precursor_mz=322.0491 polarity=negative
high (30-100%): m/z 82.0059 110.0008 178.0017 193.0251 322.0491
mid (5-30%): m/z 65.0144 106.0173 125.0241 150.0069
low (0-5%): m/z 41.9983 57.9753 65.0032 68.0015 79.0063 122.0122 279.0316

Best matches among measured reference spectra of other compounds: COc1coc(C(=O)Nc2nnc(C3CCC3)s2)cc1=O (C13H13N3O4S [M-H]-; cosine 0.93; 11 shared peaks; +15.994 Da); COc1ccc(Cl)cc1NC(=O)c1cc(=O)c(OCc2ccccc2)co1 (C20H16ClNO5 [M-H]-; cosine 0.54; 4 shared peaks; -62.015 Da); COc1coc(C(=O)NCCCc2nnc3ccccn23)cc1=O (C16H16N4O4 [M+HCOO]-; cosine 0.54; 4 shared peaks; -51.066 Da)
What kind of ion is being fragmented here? [M-H]-
Candidate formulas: C13H13N3O5S (-3.8 ppm), C17H13N3S2 (+4.0 ppm), C8H17Cl2F2N5S (+4.3 ppm); 38 CHNOPSFCl formulas within 5 ppm
Formula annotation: C13H13N3O5S
Diagnostic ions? 41.9983 = cyanate
What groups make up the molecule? amide; methoxy
Inferred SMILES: COc1coc(C(=O)Nc2nnc(C3CCCO3)s2)cc1=O
MS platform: Orbitrap ID-X, MSn scans merged into one pseudo-MS2
CE: NCE 20/40/45/60 merged
